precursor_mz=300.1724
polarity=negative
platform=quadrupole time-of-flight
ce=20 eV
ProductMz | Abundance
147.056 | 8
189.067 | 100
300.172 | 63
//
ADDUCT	[M-H]-
NEUTRAL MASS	301.1790
CANDIDATE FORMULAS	C14H24FN3O3 (-1.6 ppm), C17H23N3O2 (+2.2 ppm), C16H28ClNO2 (-3.9 ppm), C11H25F2N3O4 (-5.4 ppm), C10H20FN9O (+7.3 ppm); 15 CHNOPSFCl formulas within 10 ppm
FORMULA	C17H23N3O2
FRAGMENTS	189.067 C10H9N2O2-; 147.056 C8H7N2O-
SMILES	C=CC1CCN(C(=O)NCc2cccc(NC(C)=O)c2)CC1
